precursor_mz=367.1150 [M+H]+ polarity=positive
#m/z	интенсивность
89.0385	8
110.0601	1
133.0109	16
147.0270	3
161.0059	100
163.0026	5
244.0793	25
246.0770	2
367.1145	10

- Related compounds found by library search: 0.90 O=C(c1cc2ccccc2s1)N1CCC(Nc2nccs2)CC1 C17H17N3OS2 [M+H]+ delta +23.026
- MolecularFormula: C17H22N2O3S2
- Major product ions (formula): 244.0793 C14H14NOS+; 161.0059 C9H5OS+; 133.0109 C8H5S+
- Molecular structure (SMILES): CCN(C1CCN(C(=O)c2cc3ccccc3s2)CC1)S(C)(=O)=O
- Instrument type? Bruker timsTOF Pro 2
- CE: stepped 20/40/60 eV
- CCS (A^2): 184.8
